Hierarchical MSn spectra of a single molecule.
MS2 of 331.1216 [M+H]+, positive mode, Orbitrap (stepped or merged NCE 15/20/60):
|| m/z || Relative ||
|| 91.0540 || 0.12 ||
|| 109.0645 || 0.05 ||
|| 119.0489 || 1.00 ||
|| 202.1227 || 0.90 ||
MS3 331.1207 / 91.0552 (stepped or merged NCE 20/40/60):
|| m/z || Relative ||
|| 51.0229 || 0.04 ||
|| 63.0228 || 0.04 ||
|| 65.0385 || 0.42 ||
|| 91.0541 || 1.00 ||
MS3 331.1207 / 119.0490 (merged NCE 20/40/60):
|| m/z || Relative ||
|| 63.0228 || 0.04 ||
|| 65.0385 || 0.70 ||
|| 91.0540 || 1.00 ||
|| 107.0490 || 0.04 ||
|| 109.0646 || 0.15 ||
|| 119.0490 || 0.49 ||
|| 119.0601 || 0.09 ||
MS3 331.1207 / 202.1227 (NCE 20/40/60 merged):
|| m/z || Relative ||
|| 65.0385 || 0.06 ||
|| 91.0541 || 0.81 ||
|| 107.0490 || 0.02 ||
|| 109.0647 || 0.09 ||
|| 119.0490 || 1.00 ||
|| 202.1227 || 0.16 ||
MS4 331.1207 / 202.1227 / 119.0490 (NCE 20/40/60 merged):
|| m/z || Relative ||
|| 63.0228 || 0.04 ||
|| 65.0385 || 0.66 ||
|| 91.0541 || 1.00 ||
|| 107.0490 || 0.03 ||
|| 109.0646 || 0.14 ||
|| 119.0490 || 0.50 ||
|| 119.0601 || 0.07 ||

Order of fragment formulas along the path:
C18H20ClN2O2+, minus C11H13ClN2O2 gives C7H7+
C18H20ClN2O2+, minus C10H13ClN2O gives C8H7O+
C18H20ClN2O2+, minus C5H4ClNO gives C13H16NO+, minus C5H9N gives C8H7O+
Formula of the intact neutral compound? C18H19ClN2O2. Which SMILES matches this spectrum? Cc1ccccc1C(=O)N1CCCC(Oc2ccncc2Cl)C1.
